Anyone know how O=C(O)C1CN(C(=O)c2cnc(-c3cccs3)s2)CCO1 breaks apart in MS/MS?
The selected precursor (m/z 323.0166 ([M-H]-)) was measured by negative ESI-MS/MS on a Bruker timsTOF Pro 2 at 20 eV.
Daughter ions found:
data = {
    165.979: 100,
    209.968: 3,
    253.011: 5,
    279.026: 26,
    323.016: 79
}
Collision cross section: 176.1
